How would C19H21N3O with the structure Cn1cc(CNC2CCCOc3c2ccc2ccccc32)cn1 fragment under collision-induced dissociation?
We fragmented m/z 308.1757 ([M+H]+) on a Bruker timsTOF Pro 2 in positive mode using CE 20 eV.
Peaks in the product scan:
197.096 / 100%
308.180 / 10%
279.154 / 9%
198.095 / 8%
199.108 / 6%
199.116 / 5%
179.083 / 4%
83.062 / 3%
181.101 / 2%
CCS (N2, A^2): 164.5
